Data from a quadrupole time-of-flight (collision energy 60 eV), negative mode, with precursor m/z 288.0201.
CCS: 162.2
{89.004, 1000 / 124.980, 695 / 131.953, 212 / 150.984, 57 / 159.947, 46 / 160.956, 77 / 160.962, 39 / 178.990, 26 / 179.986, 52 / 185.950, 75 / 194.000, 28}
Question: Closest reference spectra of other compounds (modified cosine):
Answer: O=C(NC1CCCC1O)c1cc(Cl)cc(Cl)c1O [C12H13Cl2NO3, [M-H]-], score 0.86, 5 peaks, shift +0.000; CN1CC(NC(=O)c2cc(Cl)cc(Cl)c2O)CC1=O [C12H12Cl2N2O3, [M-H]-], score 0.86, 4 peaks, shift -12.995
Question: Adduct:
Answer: [M-H]-
Question: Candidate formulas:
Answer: C12H13Cl2NO3 (+0.4 ppm), C14H3F4N3 (+3.7 ppm), C10H11NO7S (+6.1 ppm); 50 CHNOPSFCl formulas within 10 ppm
Question: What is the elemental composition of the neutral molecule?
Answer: C12H13Cl2NO3
Question: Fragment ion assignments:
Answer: 131.953 C5H2Cl2-; 124.980 C6H2ClO-; 89.004 C6HO-
Question: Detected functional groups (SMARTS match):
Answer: amide, phenol, alcohol, benzene ring, aryl chloride
Question: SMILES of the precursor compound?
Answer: CC(O)C1(NC(=O)c2cc(Cl)cc(Cl)c2O)CC1
